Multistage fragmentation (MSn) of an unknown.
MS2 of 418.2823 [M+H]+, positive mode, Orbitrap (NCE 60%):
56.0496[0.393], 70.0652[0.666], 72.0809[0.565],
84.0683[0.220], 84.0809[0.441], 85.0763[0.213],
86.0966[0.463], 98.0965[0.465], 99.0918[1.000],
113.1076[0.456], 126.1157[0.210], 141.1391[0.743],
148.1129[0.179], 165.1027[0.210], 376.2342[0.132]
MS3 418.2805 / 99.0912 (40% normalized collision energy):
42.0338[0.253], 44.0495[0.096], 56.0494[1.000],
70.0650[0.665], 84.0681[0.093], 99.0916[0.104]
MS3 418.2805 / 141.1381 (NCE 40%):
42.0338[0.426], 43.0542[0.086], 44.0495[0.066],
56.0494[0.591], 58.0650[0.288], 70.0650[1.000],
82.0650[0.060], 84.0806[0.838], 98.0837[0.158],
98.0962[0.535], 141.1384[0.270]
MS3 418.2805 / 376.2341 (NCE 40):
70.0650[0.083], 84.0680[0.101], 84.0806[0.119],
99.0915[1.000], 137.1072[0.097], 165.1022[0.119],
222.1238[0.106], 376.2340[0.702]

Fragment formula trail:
C22H36N5O3+, minus C17H25N3O3 gives C5H11N2+
C22H36N5O3+, minus C14H19N3O3 gives C8H17N2+
C22H36N5O3+, minus C3H6 gives C19H30N5O3+
FORMULA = C22H35N5O3
SMILES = CC(C)N1CCN(CC#CCOC2CCN(c3cc(=O)n(C)c(=O)n3C)CC2)CC1
